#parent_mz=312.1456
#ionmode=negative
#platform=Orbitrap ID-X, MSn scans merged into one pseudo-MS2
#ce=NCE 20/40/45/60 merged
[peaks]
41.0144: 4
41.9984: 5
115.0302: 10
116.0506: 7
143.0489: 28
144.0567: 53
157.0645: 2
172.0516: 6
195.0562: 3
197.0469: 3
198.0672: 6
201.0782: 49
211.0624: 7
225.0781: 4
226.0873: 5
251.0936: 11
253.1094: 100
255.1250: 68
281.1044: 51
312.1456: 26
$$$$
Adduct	[M-H]-
Neutral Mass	313.1539
Formula	C16H19N5O2
Smiles	C1CCCC(C(=O)NC)N1C(=O)c1cccc(-c2ncn[nH]2)c1
